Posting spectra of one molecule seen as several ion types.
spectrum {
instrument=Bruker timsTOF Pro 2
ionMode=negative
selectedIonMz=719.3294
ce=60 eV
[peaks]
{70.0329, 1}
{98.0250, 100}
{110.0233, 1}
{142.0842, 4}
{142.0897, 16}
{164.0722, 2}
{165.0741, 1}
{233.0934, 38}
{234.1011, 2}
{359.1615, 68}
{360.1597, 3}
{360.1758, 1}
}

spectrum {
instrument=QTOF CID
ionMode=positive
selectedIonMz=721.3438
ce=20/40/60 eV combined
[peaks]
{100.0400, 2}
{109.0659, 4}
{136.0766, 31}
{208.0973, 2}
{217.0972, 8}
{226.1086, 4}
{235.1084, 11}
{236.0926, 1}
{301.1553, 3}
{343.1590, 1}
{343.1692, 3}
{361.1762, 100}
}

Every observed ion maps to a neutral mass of 360.1683 from 719.3294 as [2M-H]-; 360.1683 from 721.3438 as [2M+H]+.
{"formula": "C19H24N2O5", "fragments": "from the [2M-H]- precursor, 359.1615 C19H23N2O5-, 233.0934 C12H13N2O3-, 98.0250 C4H4NO2-", "smiles": "COc1ccc(N2CC(C(=O)NC3(CC(=O)O)CCCC3)CC2=O)cc1"}
